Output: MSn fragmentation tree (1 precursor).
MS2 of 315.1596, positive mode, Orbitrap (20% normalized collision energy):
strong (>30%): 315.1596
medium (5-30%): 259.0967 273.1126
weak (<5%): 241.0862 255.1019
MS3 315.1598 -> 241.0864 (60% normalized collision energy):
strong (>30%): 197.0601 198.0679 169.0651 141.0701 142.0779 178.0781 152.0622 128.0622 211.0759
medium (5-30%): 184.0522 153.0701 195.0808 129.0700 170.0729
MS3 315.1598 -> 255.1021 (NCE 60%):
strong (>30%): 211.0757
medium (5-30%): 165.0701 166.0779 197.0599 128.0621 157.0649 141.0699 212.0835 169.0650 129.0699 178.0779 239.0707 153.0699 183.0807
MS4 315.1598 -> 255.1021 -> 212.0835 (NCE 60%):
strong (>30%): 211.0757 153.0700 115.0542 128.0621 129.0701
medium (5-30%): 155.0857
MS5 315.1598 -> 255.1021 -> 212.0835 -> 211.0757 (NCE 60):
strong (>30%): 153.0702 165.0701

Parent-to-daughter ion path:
C19H23O4+ -(C4H10O)-> C15H13O3+
C19H23O4+ -(C3H8O)-> C16H15O3+ -(C2H3O)-> C14H12O2+ -(H)-> C14H11O2+
1. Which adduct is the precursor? [M+H]+
2. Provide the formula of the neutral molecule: C19H22O4
3. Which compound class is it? Furanocoumarins
4. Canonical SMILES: C=CC(C)(C)c1cc2cc3c(cc2oc1=O)OC(C(C)(C)O)C3
5. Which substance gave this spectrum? Rutamarin alcohol
6. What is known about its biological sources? Ruta chalepensis, Ruta graveolens, Clausena anisata and 3 more
